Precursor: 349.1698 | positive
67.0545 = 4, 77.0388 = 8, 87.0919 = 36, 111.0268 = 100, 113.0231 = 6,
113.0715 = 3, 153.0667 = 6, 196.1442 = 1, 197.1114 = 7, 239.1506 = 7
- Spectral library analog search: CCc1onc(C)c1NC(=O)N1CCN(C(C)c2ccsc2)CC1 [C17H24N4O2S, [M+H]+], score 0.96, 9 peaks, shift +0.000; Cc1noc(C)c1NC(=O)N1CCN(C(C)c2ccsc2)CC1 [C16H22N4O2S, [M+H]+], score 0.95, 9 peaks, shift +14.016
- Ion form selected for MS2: [M+H]+
- Formulas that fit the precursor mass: C17H24N4O2S (+1.5 ppm), C16H26ClF5 (-5.2 ppm), C14H25F5N2S (-9.6 ppm); 57 CHNOPSFCl formulas within 10 ppm
- Which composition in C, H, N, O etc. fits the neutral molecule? C17H24N4O2S
- Connectivity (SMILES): CCc1noc(C)c1NC(=O)N1CCN(C(C)c2ccsc2)CC1
- Instrument: Bruker timsTOF Pro 2
- CE: 20/40/60 eV combined
- CCS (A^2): 183.5
